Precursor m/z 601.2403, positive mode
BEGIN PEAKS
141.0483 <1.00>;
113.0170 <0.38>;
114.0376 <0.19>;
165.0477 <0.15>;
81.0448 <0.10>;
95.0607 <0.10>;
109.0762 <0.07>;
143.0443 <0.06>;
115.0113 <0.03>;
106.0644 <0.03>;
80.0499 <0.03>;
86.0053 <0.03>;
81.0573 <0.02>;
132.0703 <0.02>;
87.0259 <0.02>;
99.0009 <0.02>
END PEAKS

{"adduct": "[2M+H]+", "formula": "C14H16N6S", "precursor_ion": "C28H33N12S2+", "rdbe": "10", "smiles": "Cc1ccc(-n2nnnc2SCCCc2cn[nH]c2)cc1", "instrument": "Bruker timsTOF Pro 2", "collision_energy": "60 eV", "ccs": "254.0"}
